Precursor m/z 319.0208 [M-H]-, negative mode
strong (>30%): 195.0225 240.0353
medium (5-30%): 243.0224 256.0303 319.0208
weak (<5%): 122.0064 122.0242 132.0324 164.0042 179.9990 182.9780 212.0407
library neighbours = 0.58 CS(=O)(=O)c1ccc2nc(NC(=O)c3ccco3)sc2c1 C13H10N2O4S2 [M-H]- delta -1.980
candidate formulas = C11H16ClF3OS2 (-0.8 ppm), C14H12N2O3S2 (-2.7 ppm), C8H11F3N2O6S (-2.9 ppm), C13H12Cl2F2N2O (-4.4 ppm); 46 CHNOPSFCl formulas within 5 ppm
formula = C14H12N2O3S2
fragments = 240.0353 C13H8N2OS-
smiles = CS(=O)(=O)c1ccc(Nc2nc(-c3ccoc3)cs2)cc1
instrument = Orbitrap ID-X
collision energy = 45% (normalized)
